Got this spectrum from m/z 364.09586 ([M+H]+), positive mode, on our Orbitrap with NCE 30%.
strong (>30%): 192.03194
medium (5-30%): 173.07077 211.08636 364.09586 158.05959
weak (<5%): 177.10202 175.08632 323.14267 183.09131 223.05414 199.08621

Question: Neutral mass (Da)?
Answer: 363.0887
Question: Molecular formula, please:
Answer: C19H14ClN5O
Question: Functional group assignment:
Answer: nitrile; benzene ring; pyridine; aryl chloride
Question: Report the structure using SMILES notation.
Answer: N#Cc1cnc(N2CC(n3nc(-c4ccccc4)ccc3=O)C2)c(Cl)c1
